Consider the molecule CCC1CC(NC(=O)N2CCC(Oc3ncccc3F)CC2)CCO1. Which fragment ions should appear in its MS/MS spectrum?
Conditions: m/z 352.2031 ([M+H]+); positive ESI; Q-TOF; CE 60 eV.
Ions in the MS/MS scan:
+ [<5%]: 93.0705; 67.0550 [C5H7+]. ++ [5-30%]: 96.0252 [C5H3FN+]; 110.0605 [C6H8NO+]; 127.0874 [C6H11N2O+]; 82.0654 [C5H8N+]; 95.0859 [C7H11+]. +++ [>30%]: 84.0819 [C5H10N+]; 114.0356 [C5H5FNO+].
Ion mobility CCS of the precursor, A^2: 184.6
